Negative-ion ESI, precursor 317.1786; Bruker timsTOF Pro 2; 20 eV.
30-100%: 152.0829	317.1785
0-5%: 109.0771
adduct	[M-H]-
neutral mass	318.1856
formula	C17H23FN4O
fragments	152.0829 C7H10N3O-
smiles	CCCc1cc(C(=O)NCC(c2cccc(F)c2)N(C)C)n[nH]1
